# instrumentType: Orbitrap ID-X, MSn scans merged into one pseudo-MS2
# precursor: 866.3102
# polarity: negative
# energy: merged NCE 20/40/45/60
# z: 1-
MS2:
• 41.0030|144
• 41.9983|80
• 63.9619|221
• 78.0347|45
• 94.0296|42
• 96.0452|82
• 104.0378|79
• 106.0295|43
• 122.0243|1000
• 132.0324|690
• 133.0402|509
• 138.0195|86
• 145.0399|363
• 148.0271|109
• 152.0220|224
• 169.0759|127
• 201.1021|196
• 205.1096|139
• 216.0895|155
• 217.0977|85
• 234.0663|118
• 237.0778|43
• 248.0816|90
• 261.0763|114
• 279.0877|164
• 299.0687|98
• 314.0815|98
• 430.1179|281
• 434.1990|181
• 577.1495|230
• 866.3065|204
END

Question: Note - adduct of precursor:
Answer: [M-H]-
Question: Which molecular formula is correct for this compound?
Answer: C45H50ClN7O7S
Question: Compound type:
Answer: Organoheterocyclic compounds > Diazinanes > Piperazines
Question: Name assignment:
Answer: Venetoclax
Question: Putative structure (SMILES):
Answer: CC1(C)CCC(CN2CCN(c3ccc(C(=O)NS(=O)(=O)c4ccc(NCC5CCOCC5)c([N+](=O)[O-])c4)c(Oc4cnc5[nH]ccc5c4)c3)CC2)=C(c2ccc(Cl)cc2)C1
